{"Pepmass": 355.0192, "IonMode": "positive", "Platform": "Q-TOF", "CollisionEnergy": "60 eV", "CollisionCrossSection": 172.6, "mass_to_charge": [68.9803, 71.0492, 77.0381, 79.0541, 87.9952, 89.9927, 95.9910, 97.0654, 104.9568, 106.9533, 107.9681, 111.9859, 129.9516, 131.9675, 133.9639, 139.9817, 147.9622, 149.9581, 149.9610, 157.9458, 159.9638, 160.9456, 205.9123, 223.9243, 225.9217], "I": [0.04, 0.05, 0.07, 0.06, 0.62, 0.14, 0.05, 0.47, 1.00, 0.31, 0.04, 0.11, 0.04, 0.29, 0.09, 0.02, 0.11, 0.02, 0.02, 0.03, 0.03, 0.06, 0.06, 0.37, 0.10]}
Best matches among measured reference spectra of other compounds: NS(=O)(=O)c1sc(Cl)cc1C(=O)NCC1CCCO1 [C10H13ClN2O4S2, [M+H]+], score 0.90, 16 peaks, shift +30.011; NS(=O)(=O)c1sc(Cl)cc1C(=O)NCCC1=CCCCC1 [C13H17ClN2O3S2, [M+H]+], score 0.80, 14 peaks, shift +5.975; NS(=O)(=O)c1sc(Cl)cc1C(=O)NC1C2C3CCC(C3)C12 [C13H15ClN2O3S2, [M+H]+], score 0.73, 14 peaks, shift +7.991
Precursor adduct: [M+H]+
What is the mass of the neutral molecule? 354.0111
Candidate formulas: C14H8F2N2O5S (-0.8 ppm), C11H15ClN2O5S2 (+2.4 ppm), C13H7FN2O9 (-4.6 ppm), C15H7N4O5P (-9.8 ppm); 157 CHNOPSFCl formulas within 10 ppm
Candidate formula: C11H15ClN2O5S2
RDB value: 5
Structural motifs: amide; alcohol; sulfonamide; thiophene; aryl chloride
Which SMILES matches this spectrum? NS(=O)(=O)c1sc(Cl)cc1C(=O)NCC(O)C1CCCO1
